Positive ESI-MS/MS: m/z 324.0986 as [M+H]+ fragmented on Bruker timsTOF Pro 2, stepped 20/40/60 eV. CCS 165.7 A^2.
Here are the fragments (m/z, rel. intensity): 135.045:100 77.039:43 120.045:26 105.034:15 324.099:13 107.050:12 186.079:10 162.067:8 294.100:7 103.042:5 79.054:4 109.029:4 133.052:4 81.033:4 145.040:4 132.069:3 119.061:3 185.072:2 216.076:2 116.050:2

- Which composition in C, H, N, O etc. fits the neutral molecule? C17H13N3O4
- Elucidated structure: c1ccc(-c2nonc2NC(=O)C2COc3ccccc3O2)cc1
